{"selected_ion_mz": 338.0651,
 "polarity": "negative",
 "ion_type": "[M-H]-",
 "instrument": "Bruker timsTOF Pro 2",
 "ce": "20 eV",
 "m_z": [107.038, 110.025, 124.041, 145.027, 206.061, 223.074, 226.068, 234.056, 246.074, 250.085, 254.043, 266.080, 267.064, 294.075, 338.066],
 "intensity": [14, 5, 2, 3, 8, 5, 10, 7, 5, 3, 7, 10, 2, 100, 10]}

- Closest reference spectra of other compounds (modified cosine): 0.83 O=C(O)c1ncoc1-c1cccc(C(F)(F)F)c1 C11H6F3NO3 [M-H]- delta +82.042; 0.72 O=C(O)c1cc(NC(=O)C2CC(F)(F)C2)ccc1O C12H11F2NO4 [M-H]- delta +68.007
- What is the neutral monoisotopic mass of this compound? 339.0718
- Predicted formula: C16H12F3NO4
- Elemental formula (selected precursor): C16H11F3NO4-
- Annotated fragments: 294.075 C15H11F3NO2-, 266.080 C14H11F3NO-, 250.085 C14H11F3N-, 246.074 C14H10F2NO-, 234.056 C15H8NO2-, 206.061 C14H8NO-, 110.025 C5H4NO2-, 107.038 C6H5NO-
- What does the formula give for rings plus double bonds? 10
- What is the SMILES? O=C(O)c1coc(C(=O)NC2CC2c2ccccc2C(F)(F)F)c1
- Compound: 5-({2-[2-(trifluoromethyl)phenyl]cyclopropyl}carbamoyl)furan-3-carboxylic acid
